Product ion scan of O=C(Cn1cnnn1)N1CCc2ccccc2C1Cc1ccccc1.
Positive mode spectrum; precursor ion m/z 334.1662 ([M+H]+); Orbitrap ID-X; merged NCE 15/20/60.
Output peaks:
57.045:3 65.038:4 91.054:100 100.050:22 105.070:5 115.054:2 117.070:2 128.062:14 129.070:31 130.065:5 131.073:3 132.081:9 145.064:3 145.088:3 178.078:6 207.117:16 222.128:5 278.165:6 306.160:49 334.166:2
